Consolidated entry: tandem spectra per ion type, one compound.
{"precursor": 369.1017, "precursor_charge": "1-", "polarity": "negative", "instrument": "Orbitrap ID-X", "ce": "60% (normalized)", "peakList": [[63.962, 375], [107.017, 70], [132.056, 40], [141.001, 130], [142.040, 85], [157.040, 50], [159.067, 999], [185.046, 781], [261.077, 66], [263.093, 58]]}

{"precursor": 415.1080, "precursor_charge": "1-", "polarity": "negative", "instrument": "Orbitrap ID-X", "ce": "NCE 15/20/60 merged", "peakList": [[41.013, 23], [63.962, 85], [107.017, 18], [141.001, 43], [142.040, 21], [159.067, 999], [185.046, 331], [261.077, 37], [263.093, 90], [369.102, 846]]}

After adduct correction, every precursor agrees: 370.1090 from 369.1017 as [M-H]-, 370.1098 from 415.1080 as [M+HCOO]-.
So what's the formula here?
C18H18N4O3S
Annotated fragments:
from the [M+HCOO]- precursor, 369.102 C18H17N4O3S-; 263.093 C15H11N4O-; 159.067 C8H7N4-; 141.001 C6H5O2S-; 63.962 O2S-
What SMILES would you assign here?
n1cnc(-c2cccc(NC(=O)c3ccccc3S(=O)(=O)C(C)C)c2)[nH]1
